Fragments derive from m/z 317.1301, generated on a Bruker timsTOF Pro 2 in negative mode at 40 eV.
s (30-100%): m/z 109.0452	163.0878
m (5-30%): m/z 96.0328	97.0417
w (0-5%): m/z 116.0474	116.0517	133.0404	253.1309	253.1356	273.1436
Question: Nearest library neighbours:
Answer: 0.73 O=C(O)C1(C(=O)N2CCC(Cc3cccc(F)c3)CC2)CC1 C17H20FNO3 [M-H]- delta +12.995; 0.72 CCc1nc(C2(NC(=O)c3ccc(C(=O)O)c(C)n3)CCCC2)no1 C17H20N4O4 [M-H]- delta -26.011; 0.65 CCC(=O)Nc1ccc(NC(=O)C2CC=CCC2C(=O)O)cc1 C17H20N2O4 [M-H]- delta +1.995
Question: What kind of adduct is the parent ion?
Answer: [M-H]-
Question: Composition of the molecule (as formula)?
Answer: C17H19FN2O3
Question: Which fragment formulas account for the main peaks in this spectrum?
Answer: 163.0878 C9H11N2O-; 109.0452 C7H6F-; 96.0328 C4H4N2O-
Question: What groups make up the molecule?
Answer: carboxylic acid; tertiary amine; benzene ring; piperidine; aryl fluoride
Question: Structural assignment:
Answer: c1(F)ccccc1CC1CCCCN1Cc1nc(C(=O)O)co1
